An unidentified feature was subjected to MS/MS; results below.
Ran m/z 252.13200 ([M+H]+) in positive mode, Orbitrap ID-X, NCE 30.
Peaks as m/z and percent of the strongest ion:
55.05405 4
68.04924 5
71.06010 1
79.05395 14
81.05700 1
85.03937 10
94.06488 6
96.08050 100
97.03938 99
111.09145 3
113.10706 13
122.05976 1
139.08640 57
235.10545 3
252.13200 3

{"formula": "C10H16F3N3O", "smiles": "NC12CCC1CN(C(=O)NCCC(F)(F)F)C2"}
